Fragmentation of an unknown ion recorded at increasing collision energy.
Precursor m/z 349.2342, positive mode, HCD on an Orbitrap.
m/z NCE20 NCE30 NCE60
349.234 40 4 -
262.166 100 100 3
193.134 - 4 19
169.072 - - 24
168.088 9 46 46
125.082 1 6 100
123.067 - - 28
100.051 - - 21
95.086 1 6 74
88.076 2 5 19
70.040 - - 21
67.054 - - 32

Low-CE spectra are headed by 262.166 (C13H20N5O+); high-CE spectra are headed by 125.082 (C5H9N4+).
Give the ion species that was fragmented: [M+H]+
Annotated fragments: 262.166 C13H20N5O+, 193.134 C11H17N2O+, 168.088 C6H10N5O+, 125.082 C5H9N4+, 123.067 C5H7N4+, 95.086 C7H11+, 88.076 C4H10NO+, 70.040 C2H4N3+
State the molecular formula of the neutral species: C17H28N6O2
Canonical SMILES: c12nncn1CCN(C(=O)NCC1(N3CCOCC3)CCCCC1)C2
